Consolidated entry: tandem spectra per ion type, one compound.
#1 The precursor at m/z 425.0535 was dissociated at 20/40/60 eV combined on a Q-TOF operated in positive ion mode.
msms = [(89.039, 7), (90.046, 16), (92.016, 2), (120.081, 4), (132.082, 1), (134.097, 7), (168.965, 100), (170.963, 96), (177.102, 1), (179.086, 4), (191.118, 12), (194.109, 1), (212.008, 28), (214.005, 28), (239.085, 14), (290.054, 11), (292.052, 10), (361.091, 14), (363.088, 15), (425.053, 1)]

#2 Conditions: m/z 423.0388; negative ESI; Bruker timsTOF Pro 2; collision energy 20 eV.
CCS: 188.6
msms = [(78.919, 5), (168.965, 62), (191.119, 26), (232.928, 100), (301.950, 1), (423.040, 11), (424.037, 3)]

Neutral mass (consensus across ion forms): 424.0462 from 425.0535 as [M+H]+; 424.0461 from 423.0388 as [M-H]-
{"formula": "C18H21BrN2O3S", "fragments": "from the [M+H]+ precursor, 239.085 C11H15N2O2S+, 191.118 C11H15N2O+, 168.965 C7H6Br+, 90.046 C7H6+, 89.039 C7H5+", "smiles": "Cc1cccc(C)c1NC(=O)CN(C)S(=O)(=O)Cc1cccc(Br)c1"}
